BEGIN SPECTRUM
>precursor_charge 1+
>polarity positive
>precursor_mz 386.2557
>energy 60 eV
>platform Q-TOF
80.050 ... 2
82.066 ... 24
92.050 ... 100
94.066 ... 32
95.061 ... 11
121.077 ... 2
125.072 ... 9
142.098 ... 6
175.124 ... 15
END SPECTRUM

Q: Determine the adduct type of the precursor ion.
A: [M+H]+
Q: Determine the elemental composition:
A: C21H31N5O2
Q: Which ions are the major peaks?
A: 94.066 C6H8N+; 92.050 C6H6N+; 82.066 C5H8N+
Q: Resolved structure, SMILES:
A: CC(C)C(=O)N1CCC2C(C1)NC(=O)N2C1CCN(Cc2cccnc2)CC1
Q: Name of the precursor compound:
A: 5-(2-methylpropanoyl)-1-{1-[(pyridin-3-yl)methyl]piperidin-4-yl}-octahydro-1H-imidazo[4,5-c]pyridin-2-one
